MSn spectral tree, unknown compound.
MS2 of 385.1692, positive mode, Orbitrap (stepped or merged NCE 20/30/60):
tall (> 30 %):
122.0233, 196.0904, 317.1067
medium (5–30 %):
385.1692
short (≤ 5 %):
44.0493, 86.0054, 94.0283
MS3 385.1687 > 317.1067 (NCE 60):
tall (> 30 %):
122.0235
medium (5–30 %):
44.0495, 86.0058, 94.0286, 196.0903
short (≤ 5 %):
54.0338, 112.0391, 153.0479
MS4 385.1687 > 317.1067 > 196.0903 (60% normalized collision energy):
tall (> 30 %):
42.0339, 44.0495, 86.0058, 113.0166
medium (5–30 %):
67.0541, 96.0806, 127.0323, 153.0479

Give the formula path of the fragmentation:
C20H25N4O2S+ -(C5H8)-> C15H17N4O2S+ -(C6H3NO2)-> C9H14N3S+
1. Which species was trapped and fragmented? [M+H]+
2. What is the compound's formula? C20H24N4O2S
3. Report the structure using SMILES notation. O=C(c1ccc(OC2CCCC2)nc1)N1CC2CN(c3nccs3)CC2C1
4. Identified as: 2-(cyclopentyloxy)-5-[5-(1,3-thiazol-2-yl)-octahydropyrrolo[3,4-c]pyrrole-2-carbonyl]pyridine
